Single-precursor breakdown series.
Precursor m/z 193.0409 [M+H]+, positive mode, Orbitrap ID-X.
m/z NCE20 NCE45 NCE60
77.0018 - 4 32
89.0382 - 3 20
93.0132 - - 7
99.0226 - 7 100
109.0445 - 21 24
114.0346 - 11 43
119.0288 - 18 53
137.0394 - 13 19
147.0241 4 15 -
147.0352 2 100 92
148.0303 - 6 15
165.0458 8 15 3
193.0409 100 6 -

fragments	165.0458 C8H6FN2O+, 147.0352 C8H4FN2+, 109.0445 C7H6F+
formula	C9H5FN2O2
smiles	O=C(O)c1cc2ccc(F)cc2nn1
